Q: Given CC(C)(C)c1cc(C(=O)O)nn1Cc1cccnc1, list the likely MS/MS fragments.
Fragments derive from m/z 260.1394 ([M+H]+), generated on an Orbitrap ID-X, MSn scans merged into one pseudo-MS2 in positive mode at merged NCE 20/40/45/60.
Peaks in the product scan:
M/Z	Height	assignment
65.038	0.14
80.049	0.16	C5H6N+
89.038	0.06
90.046	0.04
92.049	0.17	C6H6N+
93.057	0.24	C6H7N+
106.065	0.11	C7H8N+
117.057	0.12	C8H7N+
118.052	0.05	C7H6N2+
130.065	0.04
131.060	0.04	C8H7N2+
132.068	0.06	C8H8N2+
133.076	0.48	C8H9N2+
154.065	0.04
156.081	0.13
157.088	0.06
160.087	0.32	C9H10N3+
200.118	0.27	C12H14N3+
201.126	0.07	C12H15N3+
260.139	1.00	C14H18N3O2+
